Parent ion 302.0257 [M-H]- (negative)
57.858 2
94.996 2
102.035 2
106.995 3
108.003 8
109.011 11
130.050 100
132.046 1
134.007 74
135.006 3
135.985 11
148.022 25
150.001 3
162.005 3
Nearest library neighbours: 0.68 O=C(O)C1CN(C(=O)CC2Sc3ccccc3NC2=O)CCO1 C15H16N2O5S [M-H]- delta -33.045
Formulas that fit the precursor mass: C12H14ClNO4S (-0.8 ppm), C14H5N7S (+0.9 ppm), C12H7FN5O2P (+2.8 ppm), C7H9ClF3N5O3 (-5.4 ppm), C7H14FN3O5S2 (-9.6 ppm); 62 CHNOPSFCl formulas within 10 ppm
Which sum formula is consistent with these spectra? C12H14ClNO4S
For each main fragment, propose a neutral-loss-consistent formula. 148.022 C8H6NS-, 134.007 C7H4NS-, 130.050 C5H8NO3-
Substance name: 4-[2-(5-chlorothiophen-2-yl)propanoyl]morpholine-2-carboxylic acid
Compound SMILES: CC(C(=O)N1CCOC(C(=O)O)C1)c1ccc(Cl)s1
Instrument: Bruker timsTOF Pro 2
Collision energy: 60 eV
Collision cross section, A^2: 178.1
